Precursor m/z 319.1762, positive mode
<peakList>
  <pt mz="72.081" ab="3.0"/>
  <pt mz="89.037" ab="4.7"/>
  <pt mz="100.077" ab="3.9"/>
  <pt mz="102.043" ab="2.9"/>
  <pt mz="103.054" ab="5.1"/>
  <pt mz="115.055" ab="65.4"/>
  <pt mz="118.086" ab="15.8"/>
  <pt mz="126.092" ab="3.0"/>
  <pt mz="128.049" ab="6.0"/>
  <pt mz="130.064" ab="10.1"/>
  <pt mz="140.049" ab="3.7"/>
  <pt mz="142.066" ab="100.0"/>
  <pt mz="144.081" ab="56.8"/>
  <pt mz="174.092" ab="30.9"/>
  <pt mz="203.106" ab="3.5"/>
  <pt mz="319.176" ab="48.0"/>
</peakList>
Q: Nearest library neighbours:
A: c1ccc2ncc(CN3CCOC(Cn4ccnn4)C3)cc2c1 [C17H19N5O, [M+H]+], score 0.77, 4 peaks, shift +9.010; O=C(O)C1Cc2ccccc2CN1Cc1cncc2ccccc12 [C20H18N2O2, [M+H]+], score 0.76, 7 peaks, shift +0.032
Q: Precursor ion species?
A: [M+H]+
Q: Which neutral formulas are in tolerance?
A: C16H22N4O3 (-0.8 ppm), C13H26ClF3N2O (+1.1 ppm), C10H23N8O2P (+2.4 ppm), C12H26N6S2 (+9.1 ppm); 24 CHNOPSFCl formulas within 10 ppm
Q: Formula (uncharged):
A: C16H22N4O3
Q: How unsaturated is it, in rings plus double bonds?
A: 8
Q: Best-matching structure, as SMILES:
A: Cc1noc(C2CC(O)C(CNC(=O)c3ccc(C)n3C)C2)n1
Q: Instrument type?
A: Bruker timsTOF Pro 2
Q: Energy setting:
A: stepped 20/40/60 eV
Q: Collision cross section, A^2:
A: 180.9
